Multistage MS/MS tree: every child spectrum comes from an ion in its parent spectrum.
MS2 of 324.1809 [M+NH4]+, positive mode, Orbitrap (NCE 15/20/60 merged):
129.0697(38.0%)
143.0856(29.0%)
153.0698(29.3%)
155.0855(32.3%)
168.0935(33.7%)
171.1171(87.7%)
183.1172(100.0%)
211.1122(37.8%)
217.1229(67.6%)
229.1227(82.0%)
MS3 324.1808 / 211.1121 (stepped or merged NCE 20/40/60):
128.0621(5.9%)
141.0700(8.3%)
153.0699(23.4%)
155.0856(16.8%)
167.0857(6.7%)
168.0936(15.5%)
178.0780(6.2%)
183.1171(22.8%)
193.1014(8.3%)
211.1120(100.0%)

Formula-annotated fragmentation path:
C17H26NO5+, minus C2H11NO4 gives C15H15O+
Q: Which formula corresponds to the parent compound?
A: C17H22O5
Q: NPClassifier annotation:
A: Terpenoids; Sesquiterpenoids; Germacrane sesquiterpenoids
Q: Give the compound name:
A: Perymeniolide
Q: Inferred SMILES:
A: C=C1C(=O)OC2C=C(COC(C)=O)CCC=C(CO)CCC12
